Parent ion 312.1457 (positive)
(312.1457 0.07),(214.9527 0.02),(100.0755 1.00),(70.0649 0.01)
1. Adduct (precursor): [M+H]+
2. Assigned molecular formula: C16H17N5O2
3. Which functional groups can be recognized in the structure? amide; tertiary amine; nitrile; benzene ring; morpholine; pyrazole
4. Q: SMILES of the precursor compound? N#Cc1cnn(-c2ccccc2)c1NC(=O)CN1CCOCC1
5. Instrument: Orbitrap ID-X
6. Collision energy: 30% (normalized)
